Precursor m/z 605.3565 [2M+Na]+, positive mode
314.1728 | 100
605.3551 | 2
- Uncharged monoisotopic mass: 291.1834
- Determine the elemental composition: C17H25NO3
- Assign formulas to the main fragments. 314.1728 C17H25NNaO3+
- Instrument: Bruker timsTOF Pro 2
- Energy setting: stepped 20/40/60 eV
- Collision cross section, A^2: 236.7
